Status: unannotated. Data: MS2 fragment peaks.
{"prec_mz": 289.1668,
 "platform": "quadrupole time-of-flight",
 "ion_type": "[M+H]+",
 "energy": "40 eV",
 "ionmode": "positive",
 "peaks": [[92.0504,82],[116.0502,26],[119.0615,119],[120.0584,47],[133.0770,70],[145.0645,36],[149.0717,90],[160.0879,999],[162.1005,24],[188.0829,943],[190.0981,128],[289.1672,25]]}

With [M+H]+ as the ion type, we get M = 289.1668 - 1.0073 = 288.1595.
Filtering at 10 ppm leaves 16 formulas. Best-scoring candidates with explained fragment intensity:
C7H22ClFN8O +2.1 ppm, 39%
C15H20N4O2 +3.1 ppm, 97%
C10H21ClN8 +6.1 ppm, 45%
C8H17FN10O +8.5 ppm, 96%
Since C15H20N4O2 explains more fragment intensity than any rival, it was chosen (+3.1 ppm, RDBE 8).
Can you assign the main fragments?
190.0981 C10H12N3O+, loss of C5H9NO
188.0829 C10H10N3O+, loss of C5H11NO
160.0879 C9H10N3+, loss of C6H11NO2
92.0504 C6H6N+, loss of C9H15N3O2
Each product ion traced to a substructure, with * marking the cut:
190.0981 *C(=O)c1cc2c(C)nn(C)c2nc1C
188.0829 *C(=O)c1cc2c(C)nn(C)c2nc1C
160.0879 *c1cc2c(C)nn(C)c2nc1C
Answer: C15H20N4O2, Cc1nc2c(cc1C(=O)N1CCOC(C)C1)c(C)nn2C
